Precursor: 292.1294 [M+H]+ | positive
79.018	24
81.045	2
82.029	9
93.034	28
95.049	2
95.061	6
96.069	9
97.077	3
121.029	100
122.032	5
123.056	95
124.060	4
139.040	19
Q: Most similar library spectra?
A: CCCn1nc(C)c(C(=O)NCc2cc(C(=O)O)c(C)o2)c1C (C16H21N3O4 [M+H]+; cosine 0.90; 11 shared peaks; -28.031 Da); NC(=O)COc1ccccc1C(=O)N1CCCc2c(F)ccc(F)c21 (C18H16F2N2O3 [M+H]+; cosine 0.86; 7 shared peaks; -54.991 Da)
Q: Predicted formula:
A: C14H17N3O4
Q: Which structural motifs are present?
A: carboxylic acid, amide, furan, pyrazole
Q: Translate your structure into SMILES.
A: Cc1nn(C)cc1C(=O)N(C)Cc1cc(C(=O)O)c(C)o1
Q: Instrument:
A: Bruker timsTOF Pro 2
Q: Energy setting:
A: 60 eV
Q: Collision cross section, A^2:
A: 169.0
